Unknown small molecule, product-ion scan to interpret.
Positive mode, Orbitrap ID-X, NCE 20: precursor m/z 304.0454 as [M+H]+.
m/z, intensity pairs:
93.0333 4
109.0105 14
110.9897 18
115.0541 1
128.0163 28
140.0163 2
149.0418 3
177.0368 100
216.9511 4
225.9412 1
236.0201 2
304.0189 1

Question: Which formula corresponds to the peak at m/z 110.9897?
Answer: C5H3OS+
Question: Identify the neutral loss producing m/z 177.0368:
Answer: C5H5NOS
Question: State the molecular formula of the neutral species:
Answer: C15H13NO2S2
Question: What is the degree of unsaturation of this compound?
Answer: 10
Question: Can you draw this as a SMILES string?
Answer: O=C(NCC(c1ccsc1)c1ccco1)c1cccs1
